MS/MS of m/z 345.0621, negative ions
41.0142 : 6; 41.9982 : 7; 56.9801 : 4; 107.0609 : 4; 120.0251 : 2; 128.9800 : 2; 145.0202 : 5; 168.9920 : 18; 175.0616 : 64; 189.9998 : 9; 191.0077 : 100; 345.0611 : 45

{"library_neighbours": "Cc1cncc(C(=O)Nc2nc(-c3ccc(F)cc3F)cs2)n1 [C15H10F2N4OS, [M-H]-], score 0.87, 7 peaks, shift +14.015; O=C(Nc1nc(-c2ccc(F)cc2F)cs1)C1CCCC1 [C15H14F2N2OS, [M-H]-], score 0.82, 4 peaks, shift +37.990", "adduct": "[M-H]-", "formula": "C16H12F2N4OS", "smiles": "Cc1ncnc(C(=O)Nc2nc(-c3ccc(F)cc3F)cs2)c1C", "instrument": "Orbitrap ID-X, MSn scans merged into one pseudo-MS2", "collision_energy": "merged NCE 20/40/45/60"}
